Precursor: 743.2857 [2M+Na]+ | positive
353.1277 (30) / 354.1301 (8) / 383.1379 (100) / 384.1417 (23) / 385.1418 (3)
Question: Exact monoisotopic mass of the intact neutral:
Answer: 360.1485
Question: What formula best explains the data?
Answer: C19H21FN2O4
Question: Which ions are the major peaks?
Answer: 383.1379 C19H21FN2NaO4+, 353.1277 C18H19FN2NaO3+
Question: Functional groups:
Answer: phenol, urea, benzene ring, aryl fluoride
Question: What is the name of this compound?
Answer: 1-[2-(6-fluoro-2,4-dihydro-1,3-benzodioxin-8-yl)ethyl]-3-[(3-hydroxyphenyl)methyl]-3-methylurea
Question: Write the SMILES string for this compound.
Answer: CN(Cc1cccc(O)c1)C(=O)NCCc1cc(F)cc2c1OCOC2
Question: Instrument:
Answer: Bruker timsTOF Pro 2
Question: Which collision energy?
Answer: 40 eV
Question: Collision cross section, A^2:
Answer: 247.6
